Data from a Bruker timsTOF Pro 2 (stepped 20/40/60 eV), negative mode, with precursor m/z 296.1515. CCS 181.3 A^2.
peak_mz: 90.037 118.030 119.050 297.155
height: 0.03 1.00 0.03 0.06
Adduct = [M-H]-
Candidate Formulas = C16H19N5O (-0.6 ppm), C13H28FNOS2 (-2.9 ppm), C11H19F4N5 (+3.8 ppm), C13H25F2NO2S (+4.6 ppm), C8H20FN7O4 (+9.1 ppm); 18 CHNOPSFCl formulas within 10 ppm
Formula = C16H19N5O
Fragments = 119.050 C8H7O-; 118.030 C7H4NO-; 90.037 C6H4N-
Smiles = N#Cc1ccc(OCCN2CCCCC2c2nnc[nH]2)cc1
Name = 4-{2-[2-(4H-1,2,4-triazol-3-yl)piperidin-1-yl]ethoxy}benzonitrile
